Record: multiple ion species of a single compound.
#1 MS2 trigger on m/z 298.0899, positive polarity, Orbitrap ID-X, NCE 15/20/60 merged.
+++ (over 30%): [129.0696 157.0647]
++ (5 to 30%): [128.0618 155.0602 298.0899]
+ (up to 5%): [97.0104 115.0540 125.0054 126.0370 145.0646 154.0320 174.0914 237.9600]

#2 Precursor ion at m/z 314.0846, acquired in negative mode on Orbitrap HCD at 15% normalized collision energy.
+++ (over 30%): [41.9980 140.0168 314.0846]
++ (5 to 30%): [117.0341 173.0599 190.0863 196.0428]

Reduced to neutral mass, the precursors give 315.0932 from 298.0899 as [M+H-H2O]+; 315.0919 from 314.0846 as [M-H]-.
- What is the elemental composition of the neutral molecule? C17H17NO3S
- Annotated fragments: from the [M+H-H2O]+ precursor, 174.0914 C11H12NO+; 157.0647 C11H9O+; 129.0696 C10H9+; 128.0618 C10H8+; 115.0540 C9H7+
- Output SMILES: O=C(Cc1cccs1)NCCC(O)c1cc2ccccc2o1
